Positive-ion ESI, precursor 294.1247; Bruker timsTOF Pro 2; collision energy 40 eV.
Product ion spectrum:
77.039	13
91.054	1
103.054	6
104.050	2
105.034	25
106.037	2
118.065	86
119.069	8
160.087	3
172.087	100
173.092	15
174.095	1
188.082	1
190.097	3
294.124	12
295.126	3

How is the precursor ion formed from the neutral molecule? [M+H]+
neutral_monoisotopic_mass: 293.1164
State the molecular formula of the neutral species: C17H15N3O2
Annotated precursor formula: C17H16N3O2+
Major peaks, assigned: 172.087 C10H10N3+, 105.034 C7H5O+, 77.039 C6H5+
Moieties: ester, benzene ring
SMILES: Cn1c(COC(=O)c2ccccc2)nnc1-c1ccccc1
